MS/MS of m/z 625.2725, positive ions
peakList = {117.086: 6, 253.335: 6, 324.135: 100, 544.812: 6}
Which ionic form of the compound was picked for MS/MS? [2M+Na]+
Theoretical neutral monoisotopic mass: 301.1426
Best-fit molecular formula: C16H19N3O3
Which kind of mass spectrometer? Bruker timsTOF Pro 2
CE: 60 eV
CCS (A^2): 263.6
